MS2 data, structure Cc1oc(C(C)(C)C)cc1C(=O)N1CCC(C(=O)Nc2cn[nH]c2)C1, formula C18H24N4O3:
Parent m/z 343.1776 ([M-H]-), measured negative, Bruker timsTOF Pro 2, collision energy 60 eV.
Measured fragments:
+++ [above 30% of base peak]:
82.0409, 108.0210, 137.0966, 179.0940
++ [5-30%]:
67.0195, 94.0435, 96.0453, 136.0505, 163.0636
+ [below 5%]:
177.0771, 180.1049
